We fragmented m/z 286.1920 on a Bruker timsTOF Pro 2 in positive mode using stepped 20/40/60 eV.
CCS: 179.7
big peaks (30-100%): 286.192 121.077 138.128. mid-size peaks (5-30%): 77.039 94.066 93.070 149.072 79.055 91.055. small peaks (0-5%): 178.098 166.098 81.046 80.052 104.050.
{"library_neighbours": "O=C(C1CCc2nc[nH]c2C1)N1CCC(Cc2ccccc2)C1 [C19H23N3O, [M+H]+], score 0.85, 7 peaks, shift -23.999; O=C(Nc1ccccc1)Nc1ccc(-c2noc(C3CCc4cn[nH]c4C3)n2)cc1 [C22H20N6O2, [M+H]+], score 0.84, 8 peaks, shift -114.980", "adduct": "[M+H]+", "neutral_mass": "285.1841", "formula": "C17H23N3O", "rdbe": "8", "name": "N-({bicyclo[2.2.2]oct-5-en-2-yl}methyl)-4,5,6,7-tetrahydro-1H-indazole-6-carboxamide", "smiles": "O=C(NCC1CC2C=CC1CC2)C1CCc2cn[nH]c2C1"}
